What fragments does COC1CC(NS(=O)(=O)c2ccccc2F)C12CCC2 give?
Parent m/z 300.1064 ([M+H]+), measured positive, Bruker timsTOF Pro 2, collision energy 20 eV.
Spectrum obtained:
77.040 20
81.070 7
91.055 52
93.070 100
95.029 9
95.086 23
108.081 32
109.089 19
125.097 38
158.991 72
188.018 34
268.082 14
